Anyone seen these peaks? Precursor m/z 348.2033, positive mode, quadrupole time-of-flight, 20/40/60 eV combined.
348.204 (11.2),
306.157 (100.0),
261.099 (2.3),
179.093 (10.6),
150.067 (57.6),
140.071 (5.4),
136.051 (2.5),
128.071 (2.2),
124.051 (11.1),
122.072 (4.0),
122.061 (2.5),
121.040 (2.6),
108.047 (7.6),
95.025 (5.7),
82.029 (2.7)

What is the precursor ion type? [M+H]+
Monoisotopic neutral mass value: 347.1957
Formula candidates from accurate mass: C17H25N5O3 (+0.8 ppm), C15H27F2N5S (+1.4 ppm), C15H30N3O4P (-3.9 ppm); 23 CHNOPSFCl formulas within 10 ppm
Deduce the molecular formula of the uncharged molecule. C17H25N5O3
Sum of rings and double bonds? 8
SMILES: CC(C)Oc1ccnc(N2CC(N3CC(C(=O)N(C)C)CC3=O)C2)n1
